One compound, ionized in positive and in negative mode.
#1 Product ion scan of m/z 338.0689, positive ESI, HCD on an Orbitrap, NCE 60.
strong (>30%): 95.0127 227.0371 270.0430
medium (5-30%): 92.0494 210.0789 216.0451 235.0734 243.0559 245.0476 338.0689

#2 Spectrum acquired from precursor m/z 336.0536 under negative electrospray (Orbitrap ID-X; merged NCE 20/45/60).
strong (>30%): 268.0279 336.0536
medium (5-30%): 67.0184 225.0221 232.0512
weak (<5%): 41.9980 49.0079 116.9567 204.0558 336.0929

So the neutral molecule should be 337.0616 from 338.0689 as [M+H]+; 337.0609 from 336.0536 as [M-H]-.
formula	C18H12ClN3O2
fragments	from the [M-H]- precursor, 268.0279 C14H7ClN3O-; 232.0512 C14H6N3O-; 225.0221 C13H6ClN2-; 67.0184 C4H3O-
smiles	O=C(Nc1ccc(Cl)c(-c2nc3ccccc3[nH]2)c1)c1ccco1
